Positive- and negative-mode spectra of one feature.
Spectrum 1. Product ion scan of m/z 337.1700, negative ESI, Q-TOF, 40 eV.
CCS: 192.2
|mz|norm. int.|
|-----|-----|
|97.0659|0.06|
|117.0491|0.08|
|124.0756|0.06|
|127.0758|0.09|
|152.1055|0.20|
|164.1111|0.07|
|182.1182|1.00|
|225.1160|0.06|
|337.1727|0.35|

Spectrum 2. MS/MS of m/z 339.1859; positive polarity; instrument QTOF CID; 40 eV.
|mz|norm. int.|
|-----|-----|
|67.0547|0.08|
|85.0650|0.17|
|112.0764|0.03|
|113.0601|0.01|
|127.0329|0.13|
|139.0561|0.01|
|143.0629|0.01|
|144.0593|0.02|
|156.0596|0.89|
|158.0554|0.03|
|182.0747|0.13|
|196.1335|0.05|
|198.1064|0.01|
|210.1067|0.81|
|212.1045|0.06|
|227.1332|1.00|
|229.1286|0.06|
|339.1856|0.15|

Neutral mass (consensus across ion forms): 338.1773 from 337.1700 as [M-H]-, 338.1786 from 339.1859 as [M+H]+
Q: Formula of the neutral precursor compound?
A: C16H26N4O2S
Q: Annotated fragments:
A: from the [M-H]- precursor, 182.1182 C10H16NO2-; 127.0758 C7H11O2-; 124.0756 C7H10NO-; 97.0659 C6H9O-
Q: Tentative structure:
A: s1c(C(C)C)nnc1N1CCC(NC(=O)C2CCOCC2)CC1
